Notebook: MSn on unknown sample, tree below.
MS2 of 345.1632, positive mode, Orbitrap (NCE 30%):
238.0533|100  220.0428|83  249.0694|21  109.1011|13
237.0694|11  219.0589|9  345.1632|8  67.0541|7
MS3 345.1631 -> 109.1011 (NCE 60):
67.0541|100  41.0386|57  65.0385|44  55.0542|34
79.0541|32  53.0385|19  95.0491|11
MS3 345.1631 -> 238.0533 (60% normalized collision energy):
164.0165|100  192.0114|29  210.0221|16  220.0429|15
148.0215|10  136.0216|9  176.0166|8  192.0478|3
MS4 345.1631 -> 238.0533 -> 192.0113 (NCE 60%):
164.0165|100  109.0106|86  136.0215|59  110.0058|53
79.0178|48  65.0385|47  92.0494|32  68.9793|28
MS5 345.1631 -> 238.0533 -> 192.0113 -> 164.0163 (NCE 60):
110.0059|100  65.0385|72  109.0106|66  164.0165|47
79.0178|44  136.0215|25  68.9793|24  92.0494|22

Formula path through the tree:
C19H25N2O2S+ -(C11H12N2O2S)-> C8H13+
Q: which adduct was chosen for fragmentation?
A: [M+H]+
Q: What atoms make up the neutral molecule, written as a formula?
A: C19H24N2O2S
Q: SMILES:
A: CCn1ccc2sc(C)c(C(=O)NCCC3=CCCCC3)c2c1=O
Q: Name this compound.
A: N-[2-(CYCLOHEX-1-EN-1-YL)ETHYL]-5-ETHYL-2-METHYL-4-OXO-4H,5H-THIENO[3,2-C]PYRIDINE-3-CARBOXAMIDE
